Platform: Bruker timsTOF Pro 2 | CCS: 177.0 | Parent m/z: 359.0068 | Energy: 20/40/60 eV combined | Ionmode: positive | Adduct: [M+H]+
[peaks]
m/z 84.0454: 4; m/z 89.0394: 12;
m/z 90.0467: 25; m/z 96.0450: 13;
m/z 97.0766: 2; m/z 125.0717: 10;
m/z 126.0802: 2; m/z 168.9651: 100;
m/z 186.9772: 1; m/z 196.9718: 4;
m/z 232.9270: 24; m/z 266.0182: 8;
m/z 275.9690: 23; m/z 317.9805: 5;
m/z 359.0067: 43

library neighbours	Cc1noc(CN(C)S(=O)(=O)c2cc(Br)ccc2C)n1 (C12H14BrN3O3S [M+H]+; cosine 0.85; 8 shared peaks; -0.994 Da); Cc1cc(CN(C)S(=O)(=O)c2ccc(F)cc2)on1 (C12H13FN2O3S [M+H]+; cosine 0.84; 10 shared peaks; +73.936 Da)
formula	C13H15BrN2O3S
smiles	Cc1cc(CN(C)S(=O)(=O)c2cc(Br)ccc2C)on1
name	5-bromo-N,2-dimethyl-N-[(3-methyl-1,2-oxazol-5-yl)methyl]benzene-1-sulfonamide
